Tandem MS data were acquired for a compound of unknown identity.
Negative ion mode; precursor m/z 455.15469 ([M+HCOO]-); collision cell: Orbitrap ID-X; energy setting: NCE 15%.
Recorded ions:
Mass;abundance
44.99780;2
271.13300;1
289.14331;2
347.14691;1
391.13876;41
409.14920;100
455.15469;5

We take [M+HCOO]-, so the intact neutral weighs 455.15469 - 44.9982 = 410.1565 Da.
A 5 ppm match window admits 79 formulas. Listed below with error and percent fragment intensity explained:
C19H21F3N4O3 -0.2 ppm, 100%
C15H26F4O8 +0.3 ppm, 100%
C17H18N10O3 +0.4 ppm, 100%
C20H26O9 -2.9 ppm, 99%
Equal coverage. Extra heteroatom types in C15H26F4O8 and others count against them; C20H26O9 stands (-2.9 ppm, RDBE 8).
The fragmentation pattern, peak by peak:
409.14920 C20H25O9-, loss of formic acid from the adduct (CH2O2)
391.13876 C20H23O8-, loss of CH4O3
Ontology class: Lipids and lipid-like molecules > Prenol lipids > Terpene lactones
Organisms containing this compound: Brucea javanica, Samadera indica, Brucea mollis
The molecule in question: Bruceine D (C20H26O9), SMILES CC1=CC(=O)C(O)C2(C)C1CC1OC(=O)C(O)C3(O)C4(C)OCC13C2C(O)C4O.
